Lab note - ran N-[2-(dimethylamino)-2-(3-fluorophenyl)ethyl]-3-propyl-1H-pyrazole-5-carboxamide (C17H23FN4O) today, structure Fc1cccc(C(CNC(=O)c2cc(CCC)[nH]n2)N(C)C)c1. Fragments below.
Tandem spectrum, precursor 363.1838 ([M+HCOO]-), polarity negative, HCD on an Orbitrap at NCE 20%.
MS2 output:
  peak_mz  Relative
   44.998         6
  152.082        31
  317.178       100
